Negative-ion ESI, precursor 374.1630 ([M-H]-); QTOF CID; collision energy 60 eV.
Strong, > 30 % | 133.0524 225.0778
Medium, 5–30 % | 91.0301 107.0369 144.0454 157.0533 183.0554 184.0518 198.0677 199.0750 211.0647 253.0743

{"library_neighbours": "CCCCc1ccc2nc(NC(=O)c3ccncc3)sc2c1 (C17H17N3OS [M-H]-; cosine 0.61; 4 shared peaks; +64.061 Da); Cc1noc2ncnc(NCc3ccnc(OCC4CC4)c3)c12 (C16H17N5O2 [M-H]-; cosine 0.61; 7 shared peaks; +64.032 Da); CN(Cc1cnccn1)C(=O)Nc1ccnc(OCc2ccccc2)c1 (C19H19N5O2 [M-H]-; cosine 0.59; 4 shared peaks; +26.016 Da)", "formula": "C21H21N5O2", "precursor_ion": "C21H20N5O2-", "smiles": "O(C)c1ccc(C2C(C(=O)Nc3ccccc3C)=C(C)Nc3ncnn32)cc1"}
